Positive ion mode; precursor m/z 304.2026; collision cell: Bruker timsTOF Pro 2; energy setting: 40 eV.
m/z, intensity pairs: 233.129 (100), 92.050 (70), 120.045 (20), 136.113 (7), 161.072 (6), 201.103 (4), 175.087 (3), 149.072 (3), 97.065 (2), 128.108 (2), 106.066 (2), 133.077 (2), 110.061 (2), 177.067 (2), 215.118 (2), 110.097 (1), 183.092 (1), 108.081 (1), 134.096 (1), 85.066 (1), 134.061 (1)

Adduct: [M+H]+
Formula: C17H25N3O2
Smiles: COC1CC(CN2CCCC2)N(C(=O)c2ncccc2C)C1
Name: 2-[(2S,4S)-4-methoxy-2-[(pyrrolidin-1-yl)methyl]pyrrolidine-1-carbonyl]-3-methylpyridine
